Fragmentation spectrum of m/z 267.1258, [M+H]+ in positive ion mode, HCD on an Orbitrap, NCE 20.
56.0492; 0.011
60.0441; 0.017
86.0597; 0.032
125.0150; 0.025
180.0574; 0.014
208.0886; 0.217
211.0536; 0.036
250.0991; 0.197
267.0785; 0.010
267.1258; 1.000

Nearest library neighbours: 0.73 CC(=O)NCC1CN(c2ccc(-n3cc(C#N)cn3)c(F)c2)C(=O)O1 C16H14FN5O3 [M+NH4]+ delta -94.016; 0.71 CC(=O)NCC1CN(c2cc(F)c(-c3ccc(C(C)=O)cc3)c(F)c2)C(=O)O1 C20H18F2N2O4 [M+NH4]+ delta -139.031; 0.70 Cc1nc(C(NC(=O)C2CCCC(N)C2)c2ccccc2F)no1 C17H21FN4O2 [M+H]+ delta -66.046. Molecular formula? C14H19ClN2O. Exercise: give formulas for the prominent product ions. 250.0991 C14H17ClNO+; 208.0886 C12H15ClN+; 86.0597 C4H8NO+. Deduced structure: CC(=O)NC1CCNC(Cc2ccc(Cl)cc2)C1.
